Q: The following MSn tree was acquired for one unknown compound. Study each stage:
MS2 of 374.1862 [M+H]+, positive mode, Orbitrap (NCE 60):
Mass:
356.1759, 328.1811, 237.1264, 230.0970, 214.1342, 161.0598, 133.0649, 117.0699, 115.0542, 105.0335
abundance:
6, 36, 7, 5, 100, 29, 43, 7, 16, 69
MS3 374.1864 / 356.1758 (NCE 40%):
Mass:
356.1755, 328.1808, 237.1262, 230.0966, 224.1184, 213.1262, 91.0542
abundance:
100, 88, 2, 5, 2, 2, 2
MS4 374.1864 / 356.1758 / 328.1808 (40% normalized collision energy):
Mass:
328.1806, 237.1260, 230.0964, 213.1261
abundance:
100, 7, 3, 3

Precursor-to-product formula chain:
C23H24N3O2+, minus H2O gives C23H22N3O+, minus CO gives C22H22N3+
Formula: C23H23N3O2
Tentative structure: O=C(CCC(=O)c1ccccc1)Nc1ccccc1-c1cn2c(n1)CCCC2
